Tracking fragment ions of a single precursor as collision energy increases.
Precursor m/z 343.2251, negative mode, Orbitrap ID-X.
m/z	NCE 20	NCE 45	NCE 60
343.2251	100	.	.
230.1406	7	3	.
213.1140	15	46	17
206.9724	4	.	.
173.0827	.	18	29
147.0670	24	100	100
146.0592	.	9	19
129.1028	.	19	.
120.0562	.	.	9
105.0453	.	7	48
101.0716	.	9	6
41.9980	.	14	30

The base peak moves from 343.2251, C18H27N6O-, at the lowest energy to 147.0670, C7H7N4-, at the highest.
1. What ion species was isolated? [M-H]-
2. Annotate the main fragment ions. 213.1140 C12H13N4-; 173.0827 C9H9N4-; 147.0670 C7H7N4-; 146.0592 C7H6N4-; 129.1028 C6H13N2O-; 105.0453 C6H5N2-; 41.9980 CNO-
3. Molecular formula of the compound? C18H28N6O
4. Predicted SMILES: CCN(CC)CC(=O)NCC1CC(Nc2ncnc3cc(C)[nH]c23)C1
5. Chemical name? 2-(diethylamino)-N-{[3-({6-methyl-5H-pyrrolo[3,2-d]pyrimidin-4-yl}amino)cyclobutyl]methyl}acetamide
